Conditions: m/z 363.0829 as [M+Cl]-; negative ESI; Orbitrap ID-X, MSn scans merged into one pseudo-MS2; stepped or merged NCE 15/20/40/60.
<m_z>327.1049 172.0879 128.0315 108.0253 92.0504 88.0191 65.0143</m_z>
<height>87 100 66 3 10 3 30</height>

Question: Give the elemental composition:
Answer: C17H14F2N4O
Question: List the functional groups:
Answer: urea; benzene ring; pyrazole; aryl fluoride
Question: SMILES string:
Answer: Cc1cc(NC(=O)Nc2ccc(F)c(F)c2)n(-c2ccccc2)n1
